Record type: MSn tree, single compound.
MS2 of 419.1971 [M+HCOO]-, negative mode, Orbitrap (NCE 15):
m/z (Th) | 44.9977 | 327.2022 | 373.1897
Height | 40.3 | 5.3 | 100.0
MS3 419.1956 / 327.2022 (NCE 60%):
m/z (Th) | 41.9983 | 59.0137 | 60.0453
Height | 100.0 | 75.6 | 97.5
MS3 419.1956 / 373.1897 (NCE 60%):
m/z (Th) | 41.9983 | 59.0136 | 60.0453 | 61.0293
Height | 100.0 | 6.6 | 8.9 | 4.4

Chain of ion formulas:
C17H31N4O6S-, minus C2H4O2S gives C15H27N4O4-
C17H31N4O6S-, minus CH2O2 gives C16H29N4O4S-
Formula: C16H30N4O4S
Smiles: NCCOCCOCCNC(=O)CCCCC1SCC2NC(=O)NC21
